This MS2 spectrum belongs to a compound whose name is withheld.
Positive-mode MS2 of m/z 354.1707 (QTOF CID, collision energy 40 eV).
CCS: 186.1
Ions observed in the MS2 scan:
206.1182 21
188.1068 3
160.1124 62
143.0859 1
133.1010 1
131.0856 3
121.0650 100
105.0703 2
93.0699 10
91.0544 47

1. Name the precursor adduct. [M+H]+
2. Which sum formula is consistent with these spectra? C21H23NO4
3. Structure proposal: COc1ccccc1CC(=O)N1CCC(C(=O)O)(c2ccccc2)CC1
